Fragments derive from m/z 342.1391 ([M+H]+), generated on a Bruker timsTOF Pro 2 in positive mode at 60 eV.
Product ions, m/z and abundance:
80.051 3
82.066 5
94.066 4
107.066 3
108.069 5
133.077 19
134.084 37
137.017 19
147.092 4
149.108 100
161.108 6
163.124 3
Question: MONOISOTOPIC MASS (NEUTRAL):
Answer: 341.1310
Question: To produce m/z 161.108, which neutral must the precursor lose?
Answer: C7H7N3OS
Question: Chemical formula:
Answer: C17H19N5OS
Question: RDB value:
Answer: 11
Question: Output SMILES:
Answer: Cn1c(C2CC2)nc2c1CCN(Cc1nc(-c3ccsc3)no1)C2
